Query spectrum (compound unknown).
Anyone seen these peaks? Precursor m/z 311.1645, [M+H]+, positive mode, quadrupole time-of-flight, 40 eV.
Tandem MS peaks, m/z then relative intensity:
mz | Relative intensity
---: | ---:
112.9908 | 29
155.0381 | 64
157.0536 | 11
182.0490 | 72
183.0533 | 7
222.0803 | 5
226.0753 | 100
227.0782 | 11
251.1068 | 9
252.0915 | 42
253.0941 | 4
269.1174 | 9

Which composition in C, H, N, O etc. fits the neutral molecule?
C15H23ClN4O
Structural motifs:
amide; tertiary amine; piperazine; pyrimidine; aryl chloride
What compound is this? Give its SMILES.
CC(C)c1ncc(Cl)c(C(=O)N2CCN(C(C)C)CC2)n1
